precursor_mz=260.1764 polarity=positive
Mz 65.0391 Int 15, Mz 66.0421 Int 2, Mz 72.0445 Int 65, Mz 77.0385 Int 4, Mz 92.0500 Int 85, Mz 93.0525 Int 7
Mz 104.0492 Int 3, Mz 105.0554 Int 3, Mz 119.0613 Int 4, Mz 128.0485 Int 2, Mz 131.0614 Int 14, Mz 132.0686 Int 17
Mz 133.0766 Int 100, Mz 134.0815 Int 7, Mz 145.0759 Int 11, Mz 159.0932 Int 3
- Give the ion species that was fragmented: [M+H]+
- what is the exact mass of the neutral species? 259.1685
- What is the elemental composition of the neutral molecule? C15H21N3O
- Write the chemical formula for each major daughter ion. 145.0759 C9H9N2+; 133.0766 C8H9N2+; 132.0686 C8H8N2+; 131.0614 C8H7N2+; 119.0613 C7H7N2+; 92.0500 C6H6N+; 77.0385 C6H5+; 72.0445 C3H6NO+
- The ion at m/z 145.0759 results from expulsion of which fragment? C6H13NO
- Notable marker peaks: 77.0385 = phenyl
- Give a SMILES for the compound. CCC(C)NC(=O)CCn1c(C)nc2ccccc21
- Instrument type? Bruker timsTOF Pro 2
- Energy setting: 60 eV
- Collision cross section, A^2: 162.1
